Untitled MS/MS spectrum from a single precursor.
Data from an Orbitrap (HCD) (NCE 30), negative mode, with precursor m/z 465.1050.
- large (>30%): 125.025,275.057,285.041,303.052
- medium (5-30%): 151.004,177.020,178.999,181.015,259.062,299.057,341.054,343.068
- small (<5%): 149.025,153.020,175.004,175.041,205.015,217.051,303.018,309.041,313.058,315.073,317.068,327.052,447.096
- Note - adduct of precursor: [M-H]-
- Precursor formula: C21H21O12-
- Major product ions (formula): 343.068 C14H15O10-; 303.052 C15H11O7-; 299.057 C16H11O6-; 285.041 C15H9O6-; 275.057 C14H11O6-; 178.999 C8H3O5-; 177.020 C9H5O4-; 125.025 C6H5O3-
- What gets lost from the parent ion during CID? C6H10O5 (an anhydrohexose) to 303.052, C6H12O6 (a hexose) to 285.041
- Anyone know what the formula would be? C21H22O12
- What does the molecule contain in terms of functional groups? ketone; phenol; alcohol; glycoside; benzene ring
- Give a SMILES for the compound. O=C1c2c(O)cc(OC3OC(CO)C(O)C(O)C3O)cc2OC(c2ccc(O)c(O)c2)C1O
- Name: Taxifolin 7-glucoside
